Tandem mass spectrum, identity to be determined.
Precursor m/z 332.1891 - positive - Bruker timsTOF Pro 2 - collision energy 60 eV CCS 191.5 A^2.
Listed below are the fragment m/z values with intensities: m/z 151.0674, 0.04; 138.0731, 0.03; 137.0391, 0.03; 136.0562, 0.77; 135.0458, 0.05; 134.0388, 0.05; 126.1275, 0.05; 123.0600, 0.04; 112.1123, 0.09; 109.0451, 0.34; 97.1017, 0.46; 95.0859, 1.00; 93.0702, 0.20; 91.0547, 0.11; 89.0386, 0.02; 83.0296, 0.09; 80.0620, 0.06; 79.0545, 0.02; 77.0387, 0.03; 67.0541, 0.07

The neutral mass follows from [M+H]+ as 332.1891 - 1.0073 = 331.1818 Da.
Elemental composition C17H22FN5O (+3.0 ppm, RDBE 9), picked from 23 formulas within 10 ppm.
Major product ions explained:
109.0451 C7H6F+, loss of C10H17N5O; fluorobenzyl
97.1017 C7H13+, loss of C10H10FN5O
95.0859 C7H11+, loss of C10H12FN5O
93.0702 C7H9+, loss of C10H14FN5O
91.0547 C7H7+, loss of C10H16FN5O
Fragment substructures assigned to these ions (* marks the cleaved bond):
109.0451 *c1ccc(F)c(C)c1
97.1017 *C1CCC(C)CC1
95.0859 *C1CCC(C)CC1
93.0702 *c1ccc(*)c(C)c1
What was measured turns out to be C(=O)(Cn1nnc(-c2ccc(F)c(C)c2)n1)NC1CCC(C)CC1, i.e. C17H22FN5O.
